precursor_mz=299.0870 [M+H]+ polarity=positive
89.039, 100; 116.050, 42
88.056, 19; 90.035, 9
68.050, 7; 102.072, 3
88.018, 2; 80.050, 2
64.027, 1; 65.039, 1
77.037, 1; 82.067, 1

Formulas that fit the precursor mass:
C8H10F4N6O2 (-1.4 ppm), C13H15FN2O3S (+3.3 ppm), C16H11F5 (+5.5 ppm), C16H14N2O2S (+7.1 ppm), C10H19FN2O3S2 (-8.0 ppm); 54 CHNOPSFCl formulas within 10 ppm
Formula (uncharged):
C13H15FN2O3S
Precursor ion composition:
C13H16FN2O3S+
Molecular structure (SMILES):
Cc1ccc(C#N)cc1S(=O)(=O)N1CC(F)CC1CO
Putative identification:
3-{[(2S,4S)-4-fluoro-2-(hydroxymethyl)pyrrolidin-1-yl]sulfonyl}-4-methylbenzonitrile
Instrument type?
Bruker timsTOF Pro 2
Energy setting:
60 eV
CCS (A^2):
162.9
